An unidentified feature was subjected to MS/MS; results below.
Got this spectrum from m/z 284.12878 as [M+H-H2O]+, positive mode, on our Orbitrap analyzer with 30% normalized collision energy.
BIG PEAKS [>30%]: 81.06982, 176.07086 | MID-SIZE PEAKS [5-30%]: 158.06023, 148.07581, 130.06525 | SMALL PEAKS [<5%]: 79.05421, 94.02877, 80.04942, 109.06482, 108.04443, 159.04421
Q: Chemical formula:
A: C17H19NO4
Q: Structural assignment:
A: O=C(NCC(O)c1ccc(-c2ccco2)o1)C1CC=CCC1
